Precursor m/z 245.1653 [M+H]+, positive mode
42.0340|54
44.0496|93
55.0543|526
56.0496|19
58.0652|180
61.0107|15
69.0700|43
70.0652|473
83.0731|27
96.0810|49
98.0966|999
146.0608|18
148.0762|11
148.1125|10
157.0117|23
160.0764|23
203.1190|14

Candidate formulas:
C15H20N2O (+1.9 ppm), C12H21FN2O2 (-2.8 ppm), C13H25O2P (-4.9 ppm)
Give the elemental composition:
C15H20N2O
Compound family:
Lupin alkaloids
Give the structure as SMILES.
C=CCCN1CC2CC(C1)c1cccc(=O)n1C2
Common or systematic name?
Rhombifoline
Documented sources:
Sophora microphylla, Sophora franchetiana and 28 more
Instrument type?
Orbitrap ID-X
CE:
NCE 60
